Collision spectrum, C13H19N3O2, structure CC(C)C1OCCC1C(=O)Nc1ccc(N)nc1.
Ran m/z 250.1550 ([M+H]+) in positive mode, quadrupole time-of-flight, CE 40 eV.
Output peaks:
- big peaks (>30%): 136.0513 [C6H6N3O+]
- mid-size peaks (5-30%): 110.0722 [C5H8N3+]; 119.0249 [C6H3N2O+]
- small peaks (<5%): 93.0457 [C5H5N2+]; 108.0563 [C5H6N3+]; 109.0406; 109.0644 [C7H9O+]; 164.0827 [C8H10N3O+]
